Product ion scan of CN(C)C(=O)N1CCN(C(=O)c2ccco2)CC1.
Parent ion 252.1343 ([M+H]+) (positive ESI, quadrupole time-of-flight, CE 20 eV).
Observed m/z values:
95.0127 100 C5H3O2+
207.0767 81 C10H11N2O3+
72.0444 79 C3H6NO+
252.1339 32 C12H18N3O3+
139.0502 24 C6H7N2O2+
184.1084 8 C8H14N3O2+
165.0664 6 C8H9N2O2+
113.0712 3 C5H9N2O+
164.0708 3 C9H10NO2+
CCS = 148.1
